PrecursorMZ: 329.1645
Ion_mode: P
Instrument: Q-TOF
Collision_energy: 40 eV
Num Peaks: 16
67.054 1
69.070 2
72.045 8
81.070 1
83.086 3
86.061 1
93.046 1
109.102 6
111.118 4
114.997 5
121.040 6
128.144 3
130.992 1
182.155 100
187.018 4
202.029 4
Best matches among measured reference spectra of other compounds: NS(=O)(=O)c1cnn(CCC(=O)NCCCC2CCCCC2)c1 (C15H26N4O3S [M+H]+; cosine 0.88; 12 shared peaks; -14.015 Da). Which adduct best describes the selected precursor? [M+H]+. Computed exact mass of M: 328.1569. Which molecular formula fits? C14H24N4O3S. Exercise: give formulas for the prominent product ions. 182.155 C11H20NO+; 128.144 C8H18N+; 121.040 C6H5N2O+; 114.997 C3H3N2OS+; 111.118 C8H15+; 109.102 C8H13+; 72.045 C3H6NO+. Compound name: N-(2-cyclohexylethyl)-3-(4-sulfamoyl-1H-pyrazol-1-yl)propanamide. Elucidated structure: n1cc(S(N)(=O)=O)cn1CCC(=O)NCCC1CCCCC1.
